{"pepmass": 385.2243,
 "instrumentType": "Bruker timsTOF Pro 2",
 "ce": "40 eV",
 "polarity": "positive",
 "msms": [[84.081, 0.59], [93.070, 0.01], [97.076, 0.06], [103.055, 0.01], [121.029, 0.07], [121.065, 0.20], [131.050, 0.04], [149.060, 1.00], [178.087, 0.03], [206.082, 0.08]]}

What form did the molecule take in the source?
[M+H]+
Mass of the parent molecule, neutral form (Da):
384.2161
Precursor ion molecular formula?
C21H29N4O3+
Assigned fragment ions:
149.060 C9H9O2+, 121.065 C8H9O+, 84.081 C5H10N+
Which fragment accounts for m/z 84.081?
C5H10N+
Which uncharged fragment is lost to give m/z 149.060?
C12H20N4O
Hallmark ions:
84.081 = tetrahydropyridinium (piperidine type)
Best-fit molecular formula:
C21H28N4O3
Ring/double-bond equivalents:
10
Can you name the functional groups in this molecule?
amide, benzene ring, piperidine, imidazole
Candidate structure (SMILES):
CCOc1ccccc1C(=O)NCC(=O)N1CCCC(n2ccnc2CC)C1
